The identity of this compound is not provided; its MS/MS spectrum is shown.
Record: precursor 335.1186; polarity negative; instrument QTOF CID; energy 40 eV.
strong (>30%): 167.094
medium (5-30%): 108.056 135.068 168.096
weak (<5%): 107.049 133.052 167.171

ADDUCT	[M-H]-
FORMULA	C15H20N4O3S
SMILES	COC1CN(S(=O)(=O)Cc2ccc(C)cc2)CC1c1c[nH]nn1
